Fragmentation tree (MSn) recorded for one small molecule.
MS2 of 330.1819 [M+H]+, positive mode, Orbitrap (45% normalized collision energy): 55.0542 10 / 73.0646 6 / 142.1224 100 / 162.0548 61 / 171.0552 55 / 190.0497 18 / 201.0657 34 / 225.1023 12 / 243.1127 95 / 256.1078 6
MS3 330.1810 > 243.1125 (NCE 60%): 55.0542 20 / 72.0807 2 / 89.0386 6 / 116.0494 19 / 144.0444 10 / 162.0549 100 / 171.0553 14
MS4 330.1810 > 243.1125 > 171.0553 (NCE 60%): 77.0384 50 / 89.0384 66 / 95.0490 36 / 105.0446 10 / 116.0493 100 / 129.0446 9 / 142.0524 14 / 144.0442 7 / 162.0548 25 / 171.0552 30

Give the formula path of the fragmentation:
C18H24N3O3+ -(C4H9NO)-> C14H15N2O2+ -(C4H8O)-> C10H7N2O+
Molecular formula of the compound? C18H23N3O3
Putative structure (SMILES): C(CCCN1CCOCC1)NC(=O)c1cc(=O)c2ccccc2[nH]1
